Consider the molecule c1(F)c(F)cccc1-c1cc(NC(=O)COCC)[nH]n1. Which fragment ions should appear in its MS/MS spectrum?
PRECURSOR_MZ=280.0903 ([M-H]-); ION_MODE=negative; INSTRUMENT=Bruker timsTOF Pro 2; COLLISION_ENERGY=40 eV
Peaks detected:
113.021 ... 4
119.030 ... 6
194.053 ... 100
220.032 ... 6
Collision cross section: 163.4
